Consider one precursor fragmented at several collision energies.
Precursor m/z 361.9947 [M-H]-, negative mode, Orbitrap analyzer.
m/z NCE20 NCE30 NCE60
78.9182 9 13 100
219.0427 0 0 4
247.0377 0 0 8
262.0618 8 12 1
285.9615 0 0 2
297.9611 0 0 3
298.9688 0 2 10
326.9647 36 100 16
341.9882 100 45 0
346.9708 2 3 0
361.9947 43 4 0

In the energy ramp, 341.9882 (C15H9BrN3O2-) starts as the base peak and 78.9182 (Br-) ends as it.
fragments	341.9882 C15H9BrN3O2-; 326.9647 C14H6BrN3O2-; 262.0618 C15H8N3O2-; 78.9182 Br-
formula	C15H11BrFN3O2
smiles	c12cc(O)c(OC)cc1c(Nc1ccc(Br)cc1F)ncn2
